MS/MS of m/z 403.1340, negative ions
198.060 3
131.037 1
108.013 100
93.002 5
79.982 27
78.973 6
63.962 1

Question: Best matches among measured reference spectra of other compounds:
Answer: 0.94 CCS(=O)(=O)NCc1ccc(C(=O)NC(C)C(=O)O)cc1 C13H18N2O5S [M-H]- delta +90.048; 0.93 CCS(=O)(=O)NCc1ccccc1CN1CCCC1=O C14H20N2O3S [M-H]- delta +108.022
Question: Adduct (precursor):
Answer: [M-H]-
Question: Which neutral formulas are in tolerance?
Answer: C20H24N2O5S (+1.7 ppm), C13H19ClF2N10O (+3.2 ppm), C9H21F5N6O6 (-7.4 ppm), C19H23F3O6 (-8.4 ppm); 158 CHNOPSFCl formulas within 10 ppm
Question: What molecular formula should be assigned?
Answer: C20H24N2O5S
Question: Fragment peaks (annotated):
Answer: 198.060 C9H12NO2S-, 108.013 C2H6NO2S-, 93.002 C2H5O2S-, 79.982 H2NO2S-, 78.973 HNO2S-
Question: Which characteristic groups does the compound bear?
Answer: carboxylic acid, amide, sulfonamide, benzene ring
Question: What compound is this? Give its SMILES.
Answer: CCS(=O)(=O)NCc1ccc(C(=O)N(CC(=O)O)Cc2ccc(C)cc2)cc1
Question: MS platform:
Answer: Bruker timsTOF Pro 2
Question: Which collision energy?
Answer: 40 eV
Question: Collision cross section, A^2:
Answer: 199.8
